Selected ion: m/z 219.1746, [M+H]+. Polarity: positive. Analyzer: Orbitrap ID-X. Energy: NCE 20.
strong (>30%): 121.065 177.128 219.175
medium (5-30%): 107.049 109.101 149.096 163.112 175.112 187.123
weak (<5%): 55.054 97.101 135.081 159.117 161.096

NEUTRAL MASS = 218.1671
PRECURSOR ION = C15H23O+
FRAGMENTS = 177.128 C12H17O+, 163.112 C11H15O+, 149.096 C10H13O+, 121.065 C8H9O+, 107.049 C7H7O+
FORMULA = C15H22O
RDBE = 5
CLASS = Sesquiterpenoids
NP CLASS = Terpenoids; Sesquiterpenoids
GROUPS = ketone
SMILES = CC1CCCC2=CC(=O)C3C(C3(C)C)C21C
NAME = Aristolone
REPORTED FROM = Laurencia similis, Cyperus rotundus, Axinyssa isabela, Porella cordaeana and others
